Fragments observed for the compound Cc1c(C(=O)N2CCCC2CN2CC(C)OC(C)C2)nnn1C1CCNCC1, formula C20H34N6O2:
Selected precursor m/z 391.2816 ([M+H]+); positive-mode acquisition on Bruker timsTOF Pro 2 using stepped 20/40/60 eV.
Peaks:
**high** 193.109; 276.182; 391.282
**mid** 84.081; 110.035; 165.103
**low** 82.065; 112.076; 128.107; 137.108; 138.092
Ion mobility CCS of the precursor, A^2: 202.8
